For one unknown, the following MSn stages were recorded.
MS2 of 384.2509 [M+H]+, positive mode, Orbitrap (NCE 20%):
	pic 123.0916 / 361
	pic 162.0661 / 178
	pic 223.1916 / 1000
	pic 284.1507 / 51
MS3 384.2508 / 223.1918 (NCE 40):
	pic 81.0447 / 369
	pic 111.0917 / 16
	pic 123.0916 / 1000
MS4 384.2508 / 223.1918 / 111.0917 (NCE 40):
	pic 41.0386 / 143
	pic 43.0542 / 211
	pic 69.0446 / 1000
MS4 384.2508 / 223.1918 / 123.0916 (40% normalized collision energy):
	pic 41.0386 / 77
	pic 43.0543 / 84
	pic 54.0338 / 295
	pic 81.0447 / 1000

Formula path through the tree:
C20H30N7O+, minus C8H7N3O gives C12H23N4+, minus C6H12N2 gives C6H11N2+
C20H30N7O+, minus C8H7N3O gives C12H23N4+, minus C5H12N2 gives C7H11N2+
What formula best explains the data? C20H29N7O. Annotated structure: CCCn1cc(CN2CCCN(C(=O)Nc3ccc(C4CC4)nn3)CC2)cn1.
